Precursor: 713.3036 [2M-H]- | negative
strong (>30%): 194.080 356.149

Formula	C18H22F3NO3
Fragments	194.080 C8H11F3NO-
Name	2-methyl-2-phenyl-3-{[3-(trifluoromethyl)cyclohexyl]formamido}propanoic acid
Smiles	CC(CNC(=O)C1CCCC(C(F)(F)F)C1)(C(=O)O)c1ccccc1
Instrument	Bruker timsTOF Pro 2
Collision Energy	20/40/60 eV combined
Ccs	253.7
